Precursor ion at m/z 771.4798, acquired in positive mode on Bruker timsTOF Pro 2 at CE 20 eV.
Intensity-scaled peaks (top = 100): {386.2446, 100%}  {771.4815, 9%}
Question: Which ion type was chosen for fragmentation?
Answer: [2M+H]+
Question: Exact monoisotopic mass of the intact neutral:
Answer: 385.2365
Question: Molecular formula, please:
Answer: C22H31N3O3
Question: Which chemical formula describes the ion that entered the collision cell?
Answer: C44H63N6O6+
Question: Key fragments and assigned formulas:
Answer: 386.2446 C22H32N3O3+
